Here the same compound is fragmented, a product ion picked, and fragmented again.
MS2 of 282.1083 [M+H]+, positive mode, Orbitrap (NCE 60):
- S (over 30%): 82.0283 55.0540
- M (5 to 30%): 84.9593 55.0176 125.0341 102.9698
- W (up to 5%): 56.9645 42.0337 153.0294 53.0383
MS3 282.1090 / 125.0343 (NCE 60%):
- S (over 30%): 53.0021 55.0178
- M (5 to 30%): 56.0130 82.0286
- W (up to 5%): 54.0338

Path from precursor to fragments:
C12H16N3O5+, minus C7H11NO3 gives C5H5N2O2+
formula	C12H15N3O5
smiles	O=C(O)CN(CC1CC1)C(=O)Cn1ccc(=O)[nH]c1=O
